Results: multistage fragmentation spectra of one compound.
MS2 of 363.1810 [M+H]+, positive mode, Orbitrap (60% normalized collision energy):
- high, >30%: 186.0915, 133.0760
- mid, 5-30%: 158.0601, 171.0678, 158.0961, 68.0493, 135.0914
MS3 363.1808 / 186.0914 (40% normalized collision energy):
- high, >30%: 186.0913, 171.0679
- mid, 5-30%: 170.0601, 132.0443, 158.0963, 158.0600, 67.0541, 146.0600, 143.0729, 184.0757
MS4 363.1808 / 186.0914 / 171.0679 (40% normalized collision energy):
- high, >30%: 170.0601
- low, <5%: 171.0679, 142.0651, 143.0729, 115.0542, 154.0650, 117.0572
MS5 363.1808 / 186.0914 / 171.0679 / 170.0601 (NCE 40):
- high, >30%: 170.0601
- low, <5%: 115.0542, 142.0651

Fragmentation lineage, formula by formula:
C21H23N4O2+, minus C9H11N3O gives C12H12NO+, minus CH3 gives C11H9NO+, minus H gives C11H8NO+
Molecular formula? C21H22N4O2
Deduced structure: Cc1cc(C(=O)N2CCCC(c3nc4ccccc4o3)C2)nc(C2CC2)n1
